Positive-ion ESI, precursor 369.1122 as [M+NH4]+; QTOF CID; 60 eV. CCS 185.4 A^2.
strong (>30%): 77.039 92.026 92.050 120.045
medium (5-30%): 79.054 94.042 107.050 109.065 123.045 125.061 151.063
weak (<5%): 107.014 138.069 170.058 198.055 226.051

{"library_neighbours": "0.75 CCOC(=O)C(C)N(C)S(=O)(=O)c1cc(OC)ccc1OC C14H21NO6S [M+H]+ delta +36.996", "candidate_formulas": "C16H17NO6S (+2.0 ppm), C11H15ClF5N3O2 (+3.1 ppm), C11H17F4NO5S (+5.7 ppm), C11H21Cl2F2N3OS (+9.5 ppm); 105 CHNOPSFCl formulas within 10 ppm", "formula": "C16H17NO6S", "fragments": "151.063 C8H9NO2+, 123.045 C7H7O2+, 120.045 C7H6NO+, 107.050 C7H7O+, 94.042 C6H6O+, 92.050 C6H6N+, 92.026 C6H4O+, 77.039 C6H5+", "smiles": "COC(=O)c1cccc(NS(=O)(=O)c2cc(OC)ccc2OC)c1"}
